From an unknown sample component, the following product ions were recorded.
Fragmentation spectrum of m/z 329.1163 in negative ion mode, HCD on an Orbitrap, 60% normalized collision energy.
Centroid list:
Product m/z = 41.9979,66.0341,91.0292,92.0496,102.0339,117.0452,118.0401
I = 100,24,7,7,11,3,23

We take [M-H]-, so the intact neutral weighs 329.1163 + 1.0073 = 330.1236 Da.
33 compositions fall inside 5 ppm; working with C15H15FN6O2 (-1.4 ppm; RDBE 11).
How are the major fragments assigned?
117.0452 C7H5N2-, loss of C8H9FN4O2
41.9979 CNO-, loss of C14H14FN5O; cyanate
In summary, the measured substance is Cc1noc(C2CC(F)CN2C(=O)Cn2nnc3ccccc32)n1, of composition C15H15FN6O2.
